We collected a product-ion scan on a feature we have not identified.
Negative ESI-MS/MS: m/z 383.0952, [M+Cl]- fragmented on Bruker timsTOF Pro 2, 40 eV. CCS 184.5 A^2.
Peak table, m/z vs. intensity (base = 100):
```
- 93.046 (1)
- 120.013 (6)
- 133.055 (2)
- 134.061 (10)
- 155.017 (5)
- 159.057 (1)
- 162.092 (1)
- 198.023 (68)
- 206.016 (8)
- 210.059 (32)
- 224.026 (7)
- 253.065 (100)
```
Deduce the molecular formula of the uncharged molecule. C16H20N4O3S
Top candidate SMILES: Cc1ccc(S(=O)(=O)NC2CC2)cc1C(=O)NC(C)c1ncc[nH]1
